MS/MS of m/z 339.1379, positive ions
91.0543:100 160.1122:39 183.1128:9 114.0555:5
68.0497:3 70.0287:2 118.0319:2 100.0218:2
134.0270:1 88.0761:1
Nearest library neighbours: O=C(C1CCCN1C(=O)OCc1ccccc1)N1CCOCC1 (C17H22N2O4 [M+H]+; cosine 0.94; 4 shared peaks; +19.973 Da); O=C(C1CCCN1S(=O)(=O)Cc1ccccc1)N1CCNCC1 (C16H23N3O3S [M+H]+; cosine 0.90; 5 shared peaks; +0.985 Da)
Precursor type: [M+H]+
Neutral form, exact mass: 338.1300
Which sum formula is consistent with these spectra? C16H22N2O4S
Which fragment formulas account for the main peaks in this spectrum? 183.1128 C9H15N2O2+; 114.0555 C5H8NO2+; 91.0543 C7H7+
Structure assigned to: 4-(1-phenylmethanesulfonylpyrrolidine-2-carbonyl)morpholine
Deduced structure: O=C(C1CCCN1S(=O)(=O)Cc1ccccc1)N1CCOCC1
Instrument: Bruker timsTOF Pro 2
Collision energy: 40 eV
CCS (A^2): 170.6
